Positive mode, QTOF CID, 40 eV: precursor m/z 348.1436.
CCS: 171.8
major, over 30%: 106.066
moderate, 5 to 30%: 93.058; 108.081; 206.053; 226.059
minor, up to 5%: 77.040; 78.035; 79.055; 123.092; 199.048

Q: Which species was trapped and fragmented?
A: [M+H]+
Q: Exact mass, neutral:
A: 347.1358
Q: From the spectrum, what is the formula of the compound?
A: C17H16F3N5
Q: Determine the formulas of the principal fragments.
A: 226.059 C10H7F3N3+; 108.081 C7H10N+; 106.066 C7H8N+
Q: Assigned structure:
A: Cc1ncccc1CNC(c1cccc(C(F)(F)F)c1)c1nnc[nH]1
